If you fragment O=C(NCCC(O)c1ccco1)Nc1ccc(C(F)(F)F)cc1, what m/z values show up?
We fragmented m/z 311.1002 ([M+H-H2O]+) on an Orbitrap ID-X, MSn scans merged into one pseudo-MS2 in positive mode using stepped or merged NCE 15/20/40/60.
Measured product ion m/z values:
51.023	288	C4H3+
53.038	57	C4H5+
55.018	70	C3H3O+
56.049	39	C3H6N+
77.038	263	C6H5+
79.054	491	C6H7+
95.049	276	C6H7O+
105.044	81	C6H5N2+
107.049	999	C7H7O+
124.075	62	C7H10NO+
217.058	83	C9H8F3N2O+
243.074	28	C11H10F3N2O+
311.101	109	C15H14F3N2O2+
